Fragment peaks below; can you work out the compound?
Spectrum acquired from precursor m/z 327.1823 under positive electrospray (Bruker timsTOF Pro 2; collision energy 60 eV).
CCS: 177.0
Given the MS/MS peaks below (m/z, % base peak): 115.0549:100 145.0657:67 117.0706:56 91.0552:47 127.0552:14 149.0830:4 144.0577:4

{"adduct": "[M+H]+", "formula": "C18H22N4O2", "smiles": "COC1CC(c2nc(C)n[nH]2)N(CC2=Cc3ccccc3OC2)C1"}
